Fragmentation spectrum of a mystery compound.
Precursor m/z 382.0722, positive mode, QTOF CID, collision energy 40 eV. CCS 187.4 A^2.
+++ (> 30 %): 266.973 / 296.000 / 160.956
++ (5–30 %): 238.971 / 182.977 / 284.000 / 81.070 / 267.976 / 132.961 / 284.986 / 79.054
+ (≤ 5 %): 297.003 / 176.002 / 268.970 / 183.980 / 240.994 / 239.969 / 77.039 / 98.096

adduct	[M+H]+
neutral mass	381.0647
precursor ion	C17H18Cl2N3O3+
fragments	296.000 C12H8Cl2N3O2+, 266.973 C11H5Cl2N2O2+, 160.956 C6H3Cl2O+
formula	C17H17Cl2N3O3
rdbe	10
groups	amide; alcohol; benzene ring; piperidine; aryl chloride
smiles	CC1(O)CCN(C(=O)c2ccc(Oc3cccc(Cl)c3Cl)nn2)CC1
